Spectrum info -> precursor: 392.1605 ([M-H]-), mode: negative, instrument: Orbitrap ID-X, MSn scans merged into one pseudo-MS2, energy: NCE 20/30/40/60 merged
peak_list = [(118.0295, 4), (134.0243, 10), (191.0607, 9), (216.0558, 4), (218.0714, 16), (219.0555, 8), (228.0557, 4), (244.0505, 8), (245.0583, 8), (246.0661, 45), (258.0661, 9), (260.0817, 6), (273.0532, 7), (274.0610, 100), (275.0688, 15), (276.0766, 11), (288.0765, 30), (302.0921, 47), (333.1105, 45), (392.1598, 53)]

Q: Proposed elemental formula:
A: C22H23N3O4
Q: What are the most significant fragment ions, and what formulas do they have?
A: 302.0921 C18H12N3O2-, 274.0610 C16H8N3O2-, 246.0661 C15H8N3O-
Q: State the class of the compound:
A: Diazanaphthalenes / Benzodiazines
Q: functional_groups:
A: methoxy, aniline nitrogen, benzene ring, pyrimidine, alkyne
Q: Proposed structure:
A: C#Cc1cccc(Nc2ncnc3cc(OCCOC)c(OCCOC)cc23)c1
Q: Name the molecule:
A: Erlotinib
